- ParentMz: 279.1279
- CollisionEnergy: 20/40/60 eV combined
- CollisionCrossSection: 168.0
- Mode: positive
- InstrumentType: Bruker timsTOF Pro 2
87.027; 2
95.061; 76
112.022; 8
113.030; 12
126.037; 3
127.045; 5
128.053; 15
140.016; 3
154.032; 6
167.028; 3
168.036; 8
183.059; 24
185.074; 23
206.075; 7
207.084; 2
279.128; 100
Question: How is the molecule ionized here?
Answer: [M+H]+
Question: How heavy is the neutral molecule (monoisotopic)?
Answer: 278.1201
Question: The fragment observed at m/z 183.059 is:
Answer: C8H11N2OS+
Question: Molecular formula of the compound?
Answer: C13H18N4OS
Question: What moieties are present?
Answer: amide, pyrazole, thiazole
Question: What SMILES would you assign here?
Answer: CC(C)c1ncc(C(=O)N(C)Cc2cnn(C)c2)s1
